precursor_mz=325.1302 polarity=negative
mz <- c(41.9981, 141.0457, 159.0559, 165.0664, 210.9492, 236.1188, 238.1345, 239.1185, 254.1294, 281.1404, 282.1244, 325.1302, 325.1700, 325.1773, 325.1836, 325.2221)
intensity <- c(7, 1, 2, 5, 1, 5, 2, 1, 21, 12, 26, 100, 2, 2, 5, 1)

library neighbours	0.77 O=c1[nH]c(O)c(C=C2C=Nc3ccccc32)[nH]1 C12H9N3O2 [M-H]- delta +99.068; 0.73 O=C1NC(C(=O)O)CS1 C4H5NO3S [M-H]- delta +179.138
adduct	[M-H]-
candidate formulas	C15H20F2N4S (-0.6 ppm), C9H19F5N4O3 (-0.8 ppm), C17H18N4O3 (-1.3 ppm), C14H27FO3S2 (-3.3 ppm); 25 CHNOPSFCl formulas within 5 ppm
formula	C17H18N4O3
fragments	282.1244 C16H16N3O2-, 281.1404 C16H17N4O-, 254.1294 C15H16N3O-, 165.0664 C8H9N2O2-, 41.9981 CNO-
groups	amide, imide, urea, benzene ring, indole
smiles	O=C1NC(=O)C2(CCCCC2NC(=O)c2cc3ccccc3[nH]2)N1
instrument	Orbitrap ID-X
collision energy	20% (normalized)
